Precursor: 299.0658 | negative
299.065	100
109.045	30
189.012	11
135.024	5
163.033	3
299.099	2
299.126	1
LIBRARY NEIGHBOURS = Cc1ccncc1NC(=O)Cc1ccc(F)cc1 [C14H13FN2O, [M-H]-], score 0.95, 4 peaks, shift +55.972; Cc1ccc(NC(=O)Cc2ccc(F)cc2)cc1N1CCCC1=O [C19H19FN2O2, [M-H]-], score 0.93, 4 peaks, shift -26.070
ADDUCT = [M-H]-
NEUTRAL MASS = 300.0733
CANDIDATE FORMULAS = C16H13FN2OS (-0.6 ppm), C9H13N6O4P (-1.7 ppm), C8H17N2O8P (+2.7 ppm), C18H17ClS (-2.9 ppm), C11H8N8O3 (+3.8 ppm); 26 CHNOPSFCl formulas within 5 ppm
FORMULA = C16H13FN2OS
RDBE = 11
GROUPS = amide; benzene ring; thiazole; aryl fluoride
SMILES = Cc1nc2ccc(NC(=O)Cc3ccc(F)cc3)cc2s1
INSTRUMENT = Orbitrap ID-X
COLLISION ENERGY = 20% (normalized)
